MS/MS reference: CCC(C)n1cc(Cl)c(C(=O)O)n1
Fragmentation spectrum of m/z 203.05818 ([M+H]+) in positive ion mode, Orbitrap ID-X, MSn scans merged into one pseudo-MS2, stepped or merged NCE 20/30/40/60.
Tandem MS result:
tall: 128.98491, 72.98385 | medium: 203.05802, 73.97911, 146.99543, 185.04741, 57.06963, 66.00993, 46.96829 | short: 41.03844
